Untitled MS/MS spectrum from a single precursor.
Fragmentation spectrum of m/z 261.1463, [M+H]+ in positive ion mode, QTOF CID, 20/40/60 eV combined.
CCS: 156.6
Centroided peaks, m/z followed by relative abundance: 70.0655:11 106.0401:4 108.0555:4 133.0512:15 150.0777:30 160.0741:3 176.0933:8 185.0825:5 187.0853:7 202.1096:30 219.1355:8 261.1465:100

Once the [M+H]+ adduct is accounted for, M = 261.1463 - 1.0073 = 260.1390 Da.
Within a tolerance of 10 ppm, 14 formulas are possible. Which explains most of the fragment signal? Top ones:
C12H16N6O +1.8 ppm, 100%
C10H21N4O2P -4.6 ppm, 78%
C11H20N2O5 +6.9 ppm, 89%
On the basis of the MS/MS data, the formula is C12H16N6O (+1.8 ppm; 8 rings and double bonds).
What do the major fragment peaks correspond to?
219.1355 C10H15N6+, loss of ketene (C2H2O)
202.1096 C10H12N5+, loss of C2H5NO
150.0777 C6H8N5+, loss of C6H9NO
133.0512 C6H5N4+, loss of C6H12N2O
70.0655 C4H8N+, loss of C8H9N5O
Structural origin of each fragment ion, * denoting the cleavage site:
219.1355 *NC1CC(Nc2ncnc3c2ncn3C)C1
202.1096 *C1CC(Nc2ncnc3c2ncn3C)C1
150.0777 *Nc1ncnc2c1ncn2C
133.0512 *c1ncnc2c1ncn2C
Conclusion: N-[(1s,3s)-3-[(9-methyl-9H-purin-6-yl)amino]cyclobutyl]acetamide, C12H16N6O, CC(=O)NC1CC(Nc2ncnc3c2ncn3C)C1.
